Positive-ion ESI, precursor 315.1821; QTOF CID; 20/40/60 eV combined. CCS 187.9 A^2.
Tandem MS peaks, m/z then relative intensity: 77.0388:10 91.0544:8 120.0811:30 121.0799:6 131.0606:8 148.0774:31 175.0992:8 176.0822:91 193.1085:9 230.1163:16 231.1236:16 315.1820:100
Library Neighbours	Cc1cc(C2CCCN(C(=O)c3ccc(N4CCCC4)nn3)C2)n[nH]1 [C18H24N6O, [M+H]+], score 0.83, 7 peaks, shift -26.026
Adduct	[M+H]+
Neutral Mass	314.1743
Candidate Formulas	C11H28Cl2N6 (-1.4 ppm), C8H24FN8O2P (+1.4 ppm), C17H22N4O2 (+1.7 ppm), C14H26ClF3N2 (+3.7 ppm), C10H19FN10O (+6.7 ppm); 28 CHNOPSFCl formulas within 10 ppm
Formula	C17H22N4O2
Fragments	231.1236 C12H15N4O+; 176.0822 C9H10N3O+; 148.0774 C9H10NO+; 120.0811 C8H10N+; 77.0388 C6H5+
Smiles	C#CC(NC(=O)c1ccc(N2CCCC2)nn1)C1CCOCC1
